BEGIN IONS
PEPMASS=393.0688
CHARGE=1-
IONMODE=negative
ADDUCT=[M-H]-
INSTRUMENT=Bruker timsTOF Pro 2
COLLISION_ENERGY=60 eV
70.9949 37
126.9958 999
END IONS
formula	C18H19ClN2O4S
fragments	126.9958 C6H4ClO-
smiles	O(Cc1nc(C)c(C(=O)N2CCC(C)(C(=O)O)C2)s1)c1ccc(Cl)cc1
name	1-{2-[(4-chlorophenoxy)methyl]-4-methyl-1,3-thiazole-5-carbonyl}-3-methylpyrrolidine-3-carboxylic acid
